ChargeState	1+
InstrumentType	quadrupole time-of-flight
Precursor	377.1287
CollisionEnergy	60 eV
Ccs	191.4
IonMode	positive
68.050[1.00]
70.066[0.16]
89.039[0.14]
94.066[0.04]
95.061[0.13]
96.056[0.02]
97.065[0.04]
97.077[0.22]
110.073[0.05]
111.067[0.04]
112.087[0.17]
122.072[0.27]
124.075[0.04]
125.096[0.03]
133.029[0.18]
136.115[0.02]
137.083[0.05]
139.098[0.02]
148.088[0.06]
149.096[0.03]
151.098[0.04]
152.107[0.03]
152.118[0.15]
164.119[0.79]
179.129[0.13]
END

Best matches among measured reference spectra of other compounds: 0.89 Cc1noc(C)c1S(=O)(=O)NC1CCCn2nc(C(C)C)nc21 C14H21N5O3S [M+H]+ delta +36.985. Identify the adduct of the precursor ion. [M+H]+. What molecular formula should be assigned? C17H20N4O4S. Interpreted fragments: 164.119 C9H14N3+; 122.072 C6H8N3+; 68.050 C4H6N+. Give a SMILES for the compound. CC(C)c1nc2n(n1)CCCC2NS(=O)(=O)c1ccc2c(c1)C(=O)OC2.
